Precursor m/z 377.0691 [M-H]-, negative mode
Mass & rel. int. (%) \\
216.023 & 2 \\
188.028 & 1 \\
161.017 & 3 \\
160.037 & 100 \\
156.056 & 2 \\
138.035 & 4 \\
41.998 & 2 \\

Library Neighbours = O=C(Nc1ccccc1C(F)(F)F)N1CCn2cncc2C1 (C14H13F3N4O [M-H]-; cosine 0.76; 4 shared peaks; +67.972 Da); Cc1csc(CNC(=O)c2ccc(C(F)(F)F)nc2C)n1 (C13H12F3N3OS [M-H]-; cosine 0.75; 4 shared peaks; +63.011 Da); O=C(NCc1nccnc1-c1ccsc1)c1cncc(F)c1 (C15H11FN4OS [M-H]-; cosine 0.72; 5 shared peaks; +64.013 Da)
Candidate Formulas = C13H19ClN4O5S (-0.2 ppm), C17H13F3N4OS (+0.4 ppm), C10H17ClF2N4O7 (+2.6 ppm); 87 CHNOPSFCl formulas within 5 ppm
Formula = C17H13F3N4OS
Groups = urea, benzene ring, thiophene, trifluoromethyl
Smiles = c1cc(NC(=O)NCc2nccnc2-c2ccsc2)ccc1C(F)(F)F
Instrument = Orbitrap ID-X
Collision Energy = NCE 60
